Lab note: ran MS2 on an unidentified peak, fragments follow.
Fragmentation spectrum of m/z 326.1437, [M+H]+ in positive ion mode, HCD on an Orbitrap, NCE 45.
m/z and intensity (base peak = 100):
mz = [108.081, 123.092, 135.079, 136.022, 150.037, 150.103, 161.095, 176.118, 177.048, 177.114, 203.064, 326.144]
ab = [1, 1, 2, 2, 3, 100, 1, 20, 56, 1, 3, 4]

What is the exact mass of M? 325.1361
Formula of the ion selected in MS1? C17H20N5S+
Base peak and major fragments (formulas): 203.064 C11H11N2S+; 177.048 C9H9N2S+; 176.118 C10H14N3+; 150.103 C8H12N3+
Deduce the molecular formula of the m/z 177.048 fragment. C9H9N2S+
The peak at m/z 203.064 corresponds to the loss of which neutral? C6H9N3
Chemical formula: C17H19N5S
What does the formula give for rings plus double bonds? 11
Which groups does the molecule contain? aniline nitrogen; benzene ring; piperazine; thiazole; pyrimidine
Resolved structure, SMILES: CCc1cnc(N2CCN(c3nc4ccccc4s3)CC2)nc1
